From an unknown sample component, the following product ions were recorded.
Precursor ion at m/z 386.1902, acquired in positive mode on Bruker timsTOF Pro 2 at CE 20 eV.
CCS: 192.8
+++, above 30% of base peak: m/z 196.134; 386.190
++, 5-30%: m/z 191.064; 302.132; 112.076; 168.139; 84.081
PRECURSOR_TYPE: [M+H]+
Elemental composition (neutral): C21H27N3O2S
Which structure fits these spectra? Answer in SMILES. CCC(C)C(=O)N1CCCC(C(=O)N(C)c2ncc(-c3ccccc3)s2)C1
